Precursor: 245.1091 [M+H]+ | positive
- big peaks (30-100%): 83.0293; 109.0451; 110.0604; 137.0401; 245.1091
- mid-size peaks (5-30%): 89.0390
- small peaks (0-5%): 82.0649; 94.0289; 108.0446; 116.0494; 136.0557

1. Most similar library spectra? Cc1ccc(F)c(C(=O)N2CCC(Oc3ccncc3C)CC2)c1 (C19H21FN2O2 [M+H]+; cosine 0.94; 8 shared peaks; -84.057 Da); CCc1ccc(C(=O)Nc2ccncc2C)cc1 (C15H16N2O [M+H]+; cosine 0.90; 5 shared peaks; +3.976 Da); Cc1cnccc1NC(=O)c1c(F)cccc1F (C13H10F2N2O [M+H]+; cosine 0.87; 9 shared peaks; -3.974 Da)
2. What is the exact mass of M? 244.1012
3. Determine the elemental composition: C14H13FN2O
4. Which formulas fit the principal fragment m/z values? 137.0401 C8H6FO+, 109.0451 C7H6F+, 89.0390 C7H5+
5. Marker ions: 109.0451 = fluorobenzyl
6. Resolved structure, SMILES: Cc1ccc(F)c(C(=O)Nc2ccncc2C)c1
7. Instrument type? Bruker timsTOF Pro 2
8. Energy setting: stepped 20/40/60 eV
9. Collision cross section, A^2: 154.7
